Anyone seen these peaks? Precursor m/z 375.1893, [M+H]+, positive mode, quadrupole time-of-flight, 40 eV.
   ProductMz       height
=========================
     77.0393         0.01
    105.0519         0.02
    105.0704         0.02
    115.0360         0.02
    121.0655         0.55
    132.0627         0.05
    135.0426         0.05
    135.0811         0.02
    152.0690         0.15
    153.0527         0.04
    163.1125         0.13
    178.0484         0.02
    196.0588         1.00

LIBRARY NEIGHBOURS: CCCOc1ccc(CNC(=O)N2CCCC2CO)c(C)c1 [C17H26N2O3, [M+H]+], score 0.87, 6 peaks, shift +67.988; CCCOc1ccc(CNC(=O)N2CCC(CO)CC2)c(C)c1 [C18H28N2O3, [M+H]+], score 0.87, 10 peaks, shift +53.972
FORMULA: C18H25F3N2O3
PRECURSOR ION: C18H26F3N2O3+
FRAGMENTS: 196.0588 C7H9F3NO2+, 152.0690 C6H9F3N+, 132.0627 C6H8F2N+
RDBE: 6
SMILES: CCCOc1ccc(CNC(=O)N2CCC(O)(C(F)(F)F)CC2)c(C)c1
